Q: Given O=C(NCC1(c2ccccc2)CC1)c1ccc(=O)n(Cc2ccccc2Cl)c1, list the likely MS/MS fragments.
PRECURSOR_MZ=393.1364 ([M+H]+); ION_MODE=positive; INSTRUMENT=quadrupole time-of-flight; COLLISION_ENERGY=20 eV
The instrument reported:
30-100% at m/z 125.0158, 393.1369.
5-30% at m/z 122.0243, 131.0861, 220.0532, 263.0583, 272.1205.
0-5% at m/z 139.0508, 246.0326.
CCS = 195.4
